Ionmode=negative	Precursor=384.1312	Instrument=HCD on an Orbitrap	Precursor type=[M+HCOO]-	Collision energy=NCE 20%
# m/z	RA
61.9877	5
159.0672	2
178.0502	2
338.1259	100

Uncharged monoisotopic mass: 339.1331. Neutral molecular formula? C17H17N5O3. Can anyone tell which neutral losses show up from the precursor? CH2O2 (formic acid from the adduct) to 338.1259. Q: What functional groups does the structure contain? amide, methoxy, benzene ring, pyridine. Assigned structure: COc1cn(CC(=O)Nc2cccc(-c3ncn[nH]3)c2)c(C)cc1=O.
